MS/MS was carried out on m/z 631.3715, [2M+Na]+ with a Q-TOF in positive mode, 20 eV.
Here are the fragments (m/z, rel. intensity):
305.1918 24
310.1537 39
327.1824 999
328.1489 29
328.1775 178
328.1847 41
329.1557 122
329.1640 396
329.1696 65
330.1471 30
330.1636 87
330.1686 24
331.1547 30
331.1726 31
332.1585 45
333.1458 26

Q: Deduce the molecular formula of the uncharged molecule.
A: C16H24N4O2
Q: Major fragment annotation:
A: 310.1537 C16H21N3NaO2+
